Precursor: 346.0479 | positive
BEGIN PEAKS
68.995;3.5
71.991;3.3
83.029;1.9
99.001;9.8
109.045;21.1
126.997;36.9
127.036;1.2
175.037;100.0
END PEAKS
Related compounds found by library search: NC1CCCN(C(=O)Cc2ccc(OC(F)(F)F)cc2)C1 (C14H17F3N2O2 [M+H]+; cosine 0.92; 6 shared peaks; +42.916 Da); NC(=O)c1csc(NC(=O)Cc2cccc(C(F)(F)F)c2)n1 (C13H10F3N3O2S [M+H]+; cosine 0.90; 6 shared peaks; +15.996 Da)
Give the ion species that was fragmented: [M+H]+
Formula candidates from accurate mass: C10H12ClN7O3S (-1.3 ppm), C13H10F3N3O3S (+3.3 ppm), C7H11Cl2F2N9O (-7.4 ppm), C14H11F3NO4P (+8.2 ppm), C17H13Cl2N3O (-8.5 ppm); 115 CHNOPSFCl formulas within 10 ppm
Provide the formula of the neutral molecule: C13H10F3N3O3S
Major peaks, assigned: 175.037 C8H6F3O+, 99.001 C3H3N2S+, 68.995 CF3+
Structural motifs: amide, benzene ring, thiazole, trifluoromethyl
Structure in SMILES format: O=C(Cc1ccc(OC(F)(F)F)cc1)Nc1nc(C(N)=O)cs1
Instrument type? Bruker timsTOF Pro 2
Energy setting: 60 eV
CCS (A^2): 176.3
